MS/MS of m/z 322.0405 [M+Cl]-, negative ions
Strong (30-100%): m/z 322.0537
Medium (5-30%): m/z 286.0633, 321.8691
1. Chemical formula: C16H14ClNO2
2. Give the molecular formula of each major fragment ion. 286.0633 C16H13ClNO2-
3. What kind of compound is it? Cinnamic acid amides
4. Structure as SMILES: COc1cccc(NC(=O)C=Cc2ccc(Cl)cc2)c1
5. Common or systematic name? 2-Propenamide, 3-(4-chlorophenyl)-N-(3-methoxyphenyl)-
6. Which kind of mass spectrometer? Orbitrap ID-X
7. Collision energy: NCE 15
